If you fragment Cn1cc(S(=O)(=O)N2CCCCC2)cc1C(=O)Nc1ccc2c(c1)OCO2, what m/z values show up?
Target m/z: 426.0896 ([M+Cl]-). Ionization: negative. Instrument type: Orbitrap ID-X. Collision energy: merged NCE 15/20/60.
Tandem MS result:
dominant (above 30% of base peak): 390.1127,227.0850
intermediate (5-30%): 426.0894,148.0429,144.0117,143.0035,141.9961,134.0240
